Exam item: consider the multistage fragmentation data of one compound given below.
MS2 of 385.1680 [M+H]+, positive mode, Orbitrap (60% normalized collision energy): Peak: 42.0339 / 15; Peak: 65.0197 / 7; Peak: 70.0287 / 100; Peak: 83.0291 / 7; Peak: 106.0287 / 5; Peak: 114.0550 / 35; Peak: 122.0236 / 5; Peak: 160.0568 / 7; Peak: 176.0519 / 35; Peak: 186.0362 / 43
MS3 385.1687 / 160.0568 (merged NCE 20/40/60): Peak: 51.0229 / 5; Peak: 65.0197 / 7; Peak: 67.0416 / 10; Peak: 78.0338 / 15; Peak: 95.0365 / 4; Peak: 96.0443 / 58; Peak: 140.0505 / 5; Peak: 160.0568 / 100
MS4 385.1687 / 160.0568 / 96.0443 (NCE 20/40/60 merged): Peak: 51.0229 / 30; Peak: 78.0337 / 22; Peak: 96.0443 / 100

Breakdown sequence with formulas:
C17H23F2N4O4+, minus C10H15N3O3 gives C7H8F2NO+, minus C2H2F2 gives C5H6NO+
Formula: C17H22F2N4O4
Smiles: O=C(c1ccnc(OCC(F)F)c1)N1CCN(C(=O)N2CCOCC2)CC1
